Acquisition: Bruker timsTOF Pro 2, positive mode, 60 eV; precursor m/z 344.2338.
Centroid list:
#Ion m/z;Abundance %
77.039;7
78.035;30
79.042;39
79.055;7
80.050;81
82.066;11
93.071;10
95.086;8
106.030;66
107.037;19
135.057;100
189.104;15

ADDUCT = [M+H]+
FORMULA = C20H29N3O2
FRAGMENTS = 189.104 C11H13N2O+; 135.057 C7H7N2O+; 107.037 C6H5NO+; 106.030 C6H4NO+; 82.066 C5H8N+; 80.050 C5H6N+; 79.042 C5H5N+; 78.035 C5H4N+
SMILES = O=C(CCC1CCCCC1)NC1CCN(C(=O)c2ccncc2)CC1
